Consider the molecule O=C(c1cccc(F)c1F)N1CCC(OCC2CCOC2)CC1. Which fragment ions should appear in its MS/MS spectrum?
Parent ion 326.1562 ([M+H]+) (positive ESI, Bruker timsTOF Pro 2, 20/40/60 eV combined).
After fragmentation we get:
- Big peaks (over 30%): 141.0156 [C7H3F2O+], 224.0886 [C12H12F2NO+]
- Mid-size peaks (5 to 30%): 113.0206 [C6H3F2+], 326.1564 [C17H22F2NO3+]
- Small peaks (up to 5%): 170.0419 [C8H6F2NO+]
CCS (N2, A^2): 166.7
